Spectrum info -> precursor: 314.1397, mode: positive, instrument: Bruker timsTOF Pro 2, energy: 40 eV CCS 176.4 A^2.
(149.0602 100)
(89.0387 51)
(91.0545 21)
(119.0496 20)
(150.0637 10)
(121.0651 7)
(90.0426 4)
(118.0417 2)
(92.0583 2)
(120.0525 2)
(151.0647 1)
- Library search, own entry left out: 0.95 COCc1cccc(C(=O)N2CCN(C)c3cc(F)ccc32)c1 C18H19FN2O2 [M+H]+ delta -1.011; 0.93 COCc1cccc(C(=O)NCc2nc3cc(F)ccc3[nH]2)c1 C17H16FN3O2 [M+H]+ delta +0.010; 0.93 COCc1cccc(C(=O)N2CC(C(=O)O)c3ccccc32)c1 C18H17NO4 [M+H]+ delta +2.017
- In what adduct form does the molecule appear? [M+H]+
- what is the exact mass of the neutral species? 313.1314
- Give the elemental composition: C18H19NO4
- Key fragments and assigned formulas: 149.0602 C9H9O2+, 91.0545 C7H7+, 89.0387 C7H5+
- Which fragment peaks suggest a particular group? 91.0545 = benzyl/tropylium
- Which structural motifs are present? amide, methoxy, benzene ring
- Best-matching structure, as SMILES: C1Oc2ccc(CCNC(=O)c3ccc(COC)cc3)cc2O1
